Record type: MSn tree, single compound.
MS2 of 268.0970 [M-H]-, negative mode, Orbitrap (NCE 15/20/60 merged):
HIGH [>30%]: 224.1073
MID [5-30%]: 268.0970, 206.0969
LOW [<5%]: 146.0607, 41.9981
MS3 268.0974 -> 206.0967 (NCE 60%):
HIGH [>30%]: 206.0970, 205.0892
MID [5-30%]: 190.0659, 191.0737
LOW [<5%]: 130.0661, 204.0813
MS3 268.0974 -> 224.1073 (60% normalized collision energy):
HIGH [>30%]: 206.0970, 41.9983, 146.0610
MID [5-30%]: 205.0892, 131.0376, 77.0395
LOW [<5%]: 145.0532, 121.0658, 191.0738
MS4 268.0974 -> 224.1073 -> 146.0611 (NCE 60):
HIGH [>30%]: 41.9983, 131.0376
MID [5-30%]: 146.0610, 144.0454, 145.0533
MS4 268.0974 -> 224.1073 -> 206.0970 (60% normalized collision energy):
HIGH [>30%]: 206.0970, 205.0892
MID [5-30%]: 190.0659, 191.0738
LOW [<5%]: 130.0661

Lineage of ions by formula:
C16H14NO3- -(CH2O3)-> C15H12N-
C16H14NO3- -(CO2)-> C15H14NO- -(C6H6)-> C9H8NO-
C16H14NO3- -(CO2)-> C15H14NO- -(H2O)-> C15H12N-
FORMULA: C16H15NO3
CLASS: Benzene and substituted derivatives / Anilides
NAME: Ftaxilide
SMILES: Cc1cccc(C)c1NC(=O)c1ccccc1C(=O)O
